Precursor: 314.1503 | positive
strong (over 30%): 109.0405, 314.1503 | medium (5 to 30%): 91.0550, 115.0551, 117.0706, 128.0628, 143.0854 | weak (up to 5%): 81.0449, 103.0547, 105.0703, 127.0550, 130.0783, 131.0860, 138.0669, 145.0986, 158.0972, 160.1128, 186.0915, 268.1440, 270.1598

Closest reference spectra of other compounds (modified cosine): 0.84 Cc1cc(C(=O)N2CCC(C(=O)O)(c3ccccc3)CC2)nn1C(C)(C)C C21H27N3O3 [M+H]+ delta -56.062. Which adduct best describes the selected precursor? [M+H]+. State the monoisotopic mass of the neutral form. 313.1426. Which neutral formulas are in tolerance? C17H19N3O3 (+1.2 ppm), C14H23ClF3NO (+3.2 ppm), C9H23N5O5S (+3.3 ppm); 35 CHNOPSFCl formulas within 10 ppm. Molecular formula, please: C17H19N3O3. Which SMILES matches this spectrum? Cn1nccc1C(=O)N1CCC(C(=O)O)(c2ccccc2)CC1. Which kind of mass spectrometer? Bruker timsTOF Pro 2. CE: stepped 20/40/60 eV. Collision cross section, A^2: 178.2.
